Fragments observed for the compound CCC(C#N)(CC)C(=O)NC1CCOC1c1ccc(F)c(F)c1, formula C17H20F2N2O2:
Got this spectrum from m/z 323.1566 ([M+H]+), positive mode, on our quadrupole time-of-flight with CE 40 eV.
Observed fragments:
96.0817	127
127.0362	999
141.0156	100
145.0452	163
153.0507	100
155.0312	42
164.0436	91
165.0513	305
182.0779	100
183.0613	76
261.0833	38
Collision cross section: 174.5
